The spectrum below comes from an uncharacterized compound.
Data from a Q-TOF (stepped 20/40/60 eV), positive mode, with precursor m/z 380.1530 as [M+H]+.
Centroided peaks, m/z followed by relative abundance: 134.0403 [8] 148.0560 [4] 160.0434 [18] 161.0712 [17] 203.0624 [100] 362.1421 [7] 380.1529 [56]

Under [M+H]+, neutral M equals 380.1530 - 1.0073 = 379.1457 Da.
Mass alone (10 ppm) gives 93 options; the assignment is C20H18FN5O2, error +3.4 ppm, RDBE 14.
Fragment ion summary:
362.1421 C20H17FN5O+, loss of water (H2O)
203.0624 C11H8FN2O+, loss of C9H11N3O
161.0712 C9H9N2O+, loss of C11H10FN3O
160.0434 C9H5FN2+, loss of C11H14N3O2
Conclusion: 1-(4-fluorophenyl)-5-methyl-N-[5-(2-oxopyrrolidin-1-yl)pyridin-2-yl]-1H-pyrazole-3-carboxamide, C20H18FN5O2, Cc1cc(C(=O)Nc2ccc(N3CCCC3=O)cn2)nn1-c1ccc(F)cc1.
